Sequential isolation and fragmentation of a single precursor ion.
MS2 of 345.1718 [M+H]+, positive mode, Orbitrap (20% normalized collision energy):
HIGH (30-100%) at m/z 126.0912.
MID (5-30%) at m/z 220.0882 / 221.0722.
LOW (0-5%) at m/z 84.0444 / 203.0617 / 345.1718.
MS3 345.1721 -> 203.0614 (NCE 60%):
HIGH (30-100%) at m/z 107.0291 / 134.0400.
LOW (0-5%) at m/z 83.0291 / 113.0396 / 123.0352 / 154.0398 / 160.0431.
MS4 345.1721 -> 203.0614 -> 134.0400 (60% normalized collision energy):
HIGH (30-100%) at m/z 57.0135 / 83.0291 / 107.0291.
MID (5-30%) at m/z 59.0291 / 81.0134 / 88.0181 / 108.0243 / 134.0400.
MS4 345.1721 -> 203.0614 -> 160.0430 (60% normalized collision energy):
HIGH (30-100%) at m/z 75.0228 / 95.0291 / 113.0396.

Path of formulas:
C18H22FN4O2+ -(C7H14N2O)-> C11H8FN2O+ -(C2H3O)-> C9H5FN2+
{"formula": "C18H21FN4O2", "name": "5-(4-fluorophenyl)-1-methyl-N-[5-oxo-1-(propan-2-yl)pyrrolidin-3-yl]-1H-pyrazole-3-carboxamide", "smiles": "c1(-c2ccc(F)cc2)cc(C(=O)NC2CC(=O)N(C(C)C)C2)nn1C"}
